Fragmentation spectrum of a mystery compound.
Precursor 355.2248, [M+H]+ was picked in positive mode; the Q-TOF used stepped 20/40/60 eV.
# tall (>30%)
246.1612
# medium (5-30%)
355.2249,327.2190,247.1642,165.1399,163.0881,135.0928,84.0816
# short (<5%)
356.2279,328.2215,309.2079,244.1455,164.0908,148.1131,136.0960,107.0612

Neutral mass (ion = [M+H]+): 355.2248 - 1.0073 = 354.2175 Da.
Filtering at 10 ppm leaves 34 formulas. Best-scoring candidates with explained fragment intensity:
C16H27FN6O2 -1.2 ppm, 82%
C19H26N6O +2.0 ppm, 90%
C17H31N4O2P -2.7 ppm, 82%
C16H30N6OS -7.5 ppm, 82%
Highest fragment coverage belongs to C19H26N6O, which deviates by +2.0 ppm and has RDBE 10.
Proposed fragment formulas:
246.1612 C14H20N3O+, loss of C5H7N3
163.0881 C9H11N2O+, loss of C10H16N4
135.0928 C8H11N2+, loss of C11H16N4O
84.0816 C5H10N+, loss of C14H17N5O
Fragment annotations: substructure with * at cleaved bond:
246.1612 *CC1CCCN1C(=O)Cc1n[nH]c2c1CCCC2
163.0881 *C(=O)Cc1n[nH]c2c1CCCC2
135.0928 *Cc1n[nH]c2c1CCCC2
84.0816 *CC1CCCN1*
All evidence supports C19H26N6O with the connectivity O=C(Cc1n[nH]c2c1CCCC2)N1CCCC1Cn1cc(C2CC2)nn1.
